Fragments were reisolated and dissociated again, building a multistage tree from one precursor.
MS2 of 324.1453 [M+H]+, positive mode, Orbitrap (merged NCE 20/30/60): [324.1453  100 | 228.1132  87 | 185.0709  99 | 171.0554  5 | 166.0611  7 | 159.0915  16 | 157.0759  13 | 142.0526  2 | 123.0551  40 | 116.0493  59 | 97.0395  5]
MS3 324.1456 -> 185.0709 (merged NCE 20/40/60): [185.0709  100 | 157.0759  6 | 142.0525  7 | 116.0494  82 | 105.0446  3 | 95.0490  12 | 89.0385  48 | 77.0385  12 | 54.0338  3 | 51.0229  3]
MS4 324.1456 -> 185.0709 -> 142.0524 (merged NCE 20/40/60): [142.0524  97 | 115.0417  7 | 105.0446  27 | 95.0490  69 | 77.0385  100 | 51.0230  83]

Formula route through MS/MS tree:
C17H18N5O2+ -(C6H9N3O)-> C11H9N2O+ -(C2H3O)-> C9H6N2+
FORMULA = C17H17N5O2
SMILES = Cn1nc(-c2ccccc2)cc1C(=O)NCCn1ncccc1=O
